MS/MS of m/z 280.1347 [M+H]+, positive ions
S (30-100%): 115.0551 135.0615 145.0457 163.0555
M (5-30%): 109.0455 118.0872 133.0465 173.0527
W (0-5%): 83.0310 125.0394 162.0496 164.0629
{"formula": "C15H18FNO3", "fragments": "163.0555 C10H8FO+; 145.0457 C10H6F+; 135.0615 C9H8F+; 133.0465 C9H6F+; 118.0872 C5H12NO2+; 109.0455 C7H6F+", "diagnostic_ions": "109.0455 = fluorobenzyl", "smiles": "O=C(NCC1COCCO1)C1CC1c1cccc(F)c1", "name": "N-[(1,4-dioxan-2-yl)methyl]-2-(3-fluorophenyl)cyclopropane-1-carboxamide", "instrument": "Bruker timsTOF Pro 2", "collision_energy": "40 eV", "ccs": "168.3"}
